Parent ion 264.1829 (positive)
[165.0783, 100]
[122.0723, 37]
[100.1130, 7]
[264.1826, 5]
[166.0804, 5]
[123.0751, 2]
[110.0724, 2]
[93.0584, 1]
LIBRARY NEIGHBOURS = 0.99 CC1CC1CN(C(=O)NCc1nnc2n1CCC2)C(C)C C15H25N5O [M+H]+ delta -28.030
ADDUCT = [M+H]+
NEUTRAL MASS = 263.1746
CANDIDATE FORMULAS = C10H22FN5O2 (-0.5 ppm), C12H26ClN3O (-3.1 ppm), C13H21N5O (+3.9 ppm), C10H25N5OS (-9.0 ppm); 7 CHNOPSFCl formulas within 10 ppm
FORMULA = C13H21N5O
FRAGMENTS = 165.0783 C7H9N4O+; 122.0723 C6H8N3+; 100.1130 C6H14N+
SMILES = CCN(CC1CC1)C(=O)NCc1nnc2n1CCC2
INSTRUMENT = Bruker timsTOF Pro 2
COLLISION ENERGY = stepped 20/40/60 eV
